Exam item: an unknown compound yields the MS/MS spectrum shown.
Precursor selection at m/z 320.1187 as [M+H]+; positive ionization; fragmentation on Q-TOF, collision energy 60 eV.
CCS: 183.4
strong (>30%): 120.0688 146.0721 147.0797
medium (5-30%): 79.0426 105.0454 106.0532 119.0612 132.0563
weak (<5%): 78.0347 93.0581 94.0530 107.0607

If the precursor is [M+H]+, then M = 320.1187 - 1.0073 = 319.1114 Da.
Of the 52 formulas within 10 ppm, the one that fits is C14H17N5O2S (+3.5 ppm, RDBE 9).
Observed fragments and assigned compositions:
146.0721 C8H8N3+, loss of C6H10N2O2S
132.0563 C7H6N3+, loss of C7H12N2O2S
119.0612 C7H7N2+, loss of C7H11N3O2S
107.0607 C6H7N2+, loss of C8H11N3O2S
93.0581 C6H7N+, loss of C8H11N4O2S
79.0426 C5H5N+, loss of C9H13N4O2S
Proposed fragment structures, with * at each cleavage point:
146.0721 *Nc1ccc2[nH]c(C)nc2c1
132.0563 *Nc1ccc2[nH]c(*)nc2c1
119.0612 *c1ccc2[nH]c(*)nc2c1
107.0607 *c1cnn(C(C)C)c1
Output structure Cc1nc2cc(NS(=O)(=O)c3cnn(C(C)C)c3)ccc2[nH]1, formula C14H17N5O2S.
